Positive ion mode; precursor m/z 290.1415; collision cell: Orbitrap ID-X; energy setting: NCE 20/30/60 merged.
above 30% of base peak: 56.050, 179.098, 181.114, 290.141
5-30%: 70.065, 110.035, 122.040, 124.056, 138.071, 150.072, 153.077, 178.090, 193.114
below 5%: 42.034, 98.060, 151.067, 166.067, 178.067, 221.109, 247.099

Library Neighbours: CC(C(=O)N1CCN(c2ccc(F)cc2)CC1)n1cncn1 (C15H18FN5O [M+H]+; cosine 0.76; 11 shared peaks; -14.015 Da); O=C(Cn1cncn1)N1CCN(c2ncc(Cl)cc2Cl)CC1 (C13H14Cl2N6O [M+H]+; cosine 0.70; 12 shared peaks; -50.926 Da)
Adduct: [M+H]+
Formula: C14H16FN5O
Groups: amide, aniline nitrogen, benzene ring, piperazine, aryl fluoride
Smiles: O=C(Cn1cncn1)N1CCN(c2ccccc2F)CC1
